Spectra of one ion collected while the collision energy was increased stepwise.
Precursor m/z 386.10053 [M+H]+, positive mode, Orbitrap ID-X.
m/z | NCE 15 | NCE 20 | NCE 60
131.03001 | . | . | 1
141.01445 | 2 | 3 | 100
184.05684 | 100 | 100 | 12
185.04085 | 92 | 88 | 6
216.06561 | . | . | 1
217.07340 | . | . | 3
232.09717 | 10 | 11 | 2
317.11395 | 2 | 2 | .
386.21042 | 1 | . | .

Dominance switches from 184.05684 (C9H8F2NO+) to 141.01445 (C7H3F2O+) across the collision energy range.
List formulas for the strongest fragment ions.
185.04085 C9H7F2O2+, 184.05684 C9H8F2NO+, 141.01445 C7H3F2O+
Give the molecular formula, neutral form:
C18H15F4NO4
Give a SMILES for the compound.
O=C(NCCOCCOC(=O)c1ccc(F)c(F)c1)c1ccc(F)c(F)c1
